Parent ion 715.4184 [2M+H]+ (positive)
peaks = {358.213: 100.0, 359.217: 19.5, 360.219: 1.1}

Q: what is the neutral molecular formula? C20H27N3O3. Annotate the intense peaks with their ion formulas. 358.213 C20H28N3O3+. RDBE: 9. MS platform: Bruker timsTOF Pro 2. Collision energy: 20 eV. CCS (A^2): 266.4.
